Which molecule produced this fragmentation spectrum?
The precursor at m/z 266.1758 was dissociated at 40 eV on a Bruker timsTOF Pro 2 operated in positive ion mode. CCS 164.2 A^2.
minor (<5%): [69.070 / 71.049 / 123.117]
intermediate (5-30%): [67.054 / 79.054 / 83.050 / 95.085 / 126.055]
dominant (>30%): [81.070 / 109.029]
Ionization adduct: [M+H]+. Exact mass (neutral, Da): 265.1678. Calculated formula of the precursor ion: C15H24NO3+. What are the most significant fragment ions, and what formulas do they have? 126.055 C6H8NO2+, 109.029 C6H5O2+, 95.085 C7H11+, 83.050 C5H7O+, 81.070 C6H9+, 79.054 C6H7+, 67.054 C5H7+. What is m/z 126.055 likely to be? C6H8NO2+. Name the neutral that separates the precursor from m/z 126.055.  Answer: C9H16O. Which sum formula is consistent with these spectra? C15H23NO3. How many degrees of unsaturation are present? 5. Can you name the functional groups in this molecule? amide, furan. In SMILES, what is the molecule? Cc1ccc(C(=O)NC2CCCOC2CC(C)C)o1. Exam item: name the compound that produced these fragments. 5-methyl-N-[2-(2-methylpropyl)oxan-3-yl]furan-2-carboxamide.
